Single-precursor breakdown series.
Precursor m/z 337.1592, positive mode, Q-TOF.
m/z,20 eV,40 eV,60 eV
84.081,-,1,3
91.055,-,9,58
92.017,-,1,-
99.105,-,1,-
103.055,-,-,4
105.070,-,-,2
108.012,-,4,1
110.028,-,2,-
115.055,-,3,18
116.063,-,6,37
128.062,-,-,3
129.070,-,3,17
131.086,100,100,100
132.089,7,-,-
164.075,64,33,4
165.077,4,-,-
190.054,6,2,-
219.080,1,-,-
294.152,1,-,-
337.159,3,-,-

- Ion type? [M+H]+
- Assigned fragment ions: 164.075 C6H14NO2S+; 131.086 C10H11+; 129.070 C10H9+; 116.063 C9H8+; 115.055 C9H7+; 91.055 C7H7+
- what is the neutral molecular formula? C17H24N2O3S
- Molecular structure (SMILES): CC1C(C)S(=O)(=O)CCN1C(=O)NCc1ccc2c(c1)CCC2
